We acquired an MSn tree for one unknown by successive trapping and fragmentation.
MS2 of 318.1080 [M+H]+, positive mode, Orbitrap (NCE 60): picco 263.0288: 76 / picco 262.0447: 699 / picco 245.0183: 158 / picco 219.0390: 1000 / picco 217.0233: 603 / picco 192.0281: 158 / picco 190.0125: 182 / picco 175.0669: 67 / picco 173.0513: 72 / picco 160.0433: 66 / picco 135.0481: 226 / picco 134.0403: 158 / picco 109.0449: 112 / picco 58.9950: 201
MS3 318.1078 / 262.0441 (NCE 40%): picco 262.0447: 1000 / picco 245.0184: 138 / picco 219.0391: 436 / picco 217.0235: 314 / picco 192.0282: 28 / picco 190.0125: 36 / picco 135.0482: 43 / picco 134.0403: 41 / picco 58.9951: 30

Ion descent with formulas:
C16H17FN3OS+, minus C4H8 gives C12H9FN3OS+
1. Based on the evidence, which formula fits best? C16H16FN3OS
2. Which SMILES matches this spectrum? CC(C)(C)NC(=O)c1csc2nc(-c3ccc(F)cc3)cn12
